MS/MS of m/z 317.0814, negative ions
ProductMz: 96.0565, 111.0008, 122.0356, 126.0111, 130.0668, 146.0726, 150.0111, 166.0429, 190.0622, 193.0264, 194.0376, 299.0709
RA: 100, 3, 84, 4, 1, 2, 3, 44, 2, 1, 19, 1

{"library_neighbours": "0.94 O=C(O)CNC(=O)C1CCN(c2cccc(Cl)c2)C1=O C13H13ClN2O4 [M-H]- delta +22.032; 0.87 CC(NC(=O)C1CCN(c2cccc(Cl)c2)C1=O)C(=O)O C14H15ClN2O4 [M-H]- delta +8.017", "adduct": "[M-H]-", "candidate_formulas": "C15H15ClN4O2 (+1.0 ppm), C8H11F5N6O2 (+7.3 ppm), C9H20Cl2N4O4 (+7.9 ppm); 76 CHNOPSFCl formulas within 10 ppm", "formula": "C15H15ClN4O2", "precursor_ion": "C15H14ClN4O2-", "groups": "amide, lactam, benzene ring, pyrazole, aryl chloride", "smiles": "Cc1cc(NC(=O)C2CCN(c3ccc(Cl)cc3)C2=O)[nH]n1", "instrument": "Bruker timsTOF Pro 2", "collision_energy": "40 eV", "ccs": "176.1"}
